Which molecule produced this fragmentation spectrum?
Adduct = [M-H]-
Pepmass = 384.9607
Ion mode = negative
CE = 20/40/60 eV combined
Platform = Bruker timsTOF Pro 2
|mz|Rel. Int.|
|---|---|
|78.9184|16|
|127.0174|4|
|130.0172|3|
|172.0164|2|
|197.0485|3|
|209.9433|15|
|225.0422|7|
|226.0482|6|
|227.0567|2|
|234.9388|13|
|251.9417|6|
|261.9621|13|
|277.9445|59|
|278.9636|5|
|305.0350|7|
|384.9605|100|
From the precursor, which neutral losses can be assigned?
BrH (hydrogen bromide) to 305.0350
Empirical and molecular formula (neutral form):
C12H11BrN4O4S
Which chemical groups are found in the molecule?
benzene ring; imidazole; aryl bromide
What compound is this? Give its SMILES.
CS(=O)(=O)CCc1noc(-c2cc(Br)cc3[nH]c(=O)[nH]c23)n1
